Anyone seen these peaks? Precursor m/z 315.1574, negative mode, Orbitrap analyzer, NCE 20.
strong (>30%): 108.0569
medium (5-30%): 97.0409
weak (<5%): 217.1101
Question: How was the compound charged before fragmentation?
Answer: [M-H]-
Question: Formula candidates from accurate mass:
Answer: C11H25FN2O7 (+0.3 ppm), C15H20N6O2 (-0.3 ppm), C15H28N2OS2 (+1.2 ppm), C14H24N2O6 (+3.9 ppm); 15 CHNOPSFCl formulas within 5 ppm
Question: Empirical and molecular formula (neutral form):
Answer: C15H20N6O2
Question: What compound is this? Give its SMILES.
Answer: Cc1ncc(NC(=O)NC2CCCC2Oc2cnn(C)c2)cn1
